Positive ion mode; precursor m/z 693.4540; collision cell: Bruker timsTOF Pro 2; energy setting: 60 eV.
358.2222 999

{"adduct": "[2M+Na]+", "formula": "C17H29N5O2", "fragments": "358.2222 C17H29N5NaO2+", "rdbe": "6"}
